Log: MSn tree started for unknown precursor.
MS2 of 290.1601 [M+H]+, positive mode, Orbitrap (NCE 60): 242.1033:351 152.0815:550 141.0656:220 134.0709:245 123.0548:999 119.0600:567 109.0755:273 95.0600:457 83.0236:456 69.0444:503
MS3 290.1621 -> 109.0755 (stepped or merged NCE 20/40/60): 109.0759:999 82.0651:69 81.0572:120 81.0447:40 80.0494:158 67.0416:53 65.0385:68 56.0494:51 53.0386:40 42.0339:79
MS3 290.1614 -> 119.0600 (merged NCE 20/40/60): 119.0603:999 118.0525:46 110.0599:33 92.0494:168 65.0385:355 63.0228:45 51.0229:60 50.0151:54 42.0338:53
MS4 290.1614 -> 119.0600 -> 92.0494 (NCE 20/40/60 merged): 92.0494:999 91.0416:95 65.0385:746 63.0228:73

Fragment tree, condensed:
C14H20N5O2+ -(C8H11N3O2)-> C6H9N2+
C14H20N5O2+ -(C7H13N3O2)-> C7H7N2+ -(CHN)-> C6H6N+
Elemental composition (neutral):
C14H19N5O2
Putative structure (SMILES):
COc1cc(C)nc(N2CC(OC)(c3ccnn3C)C2)n1
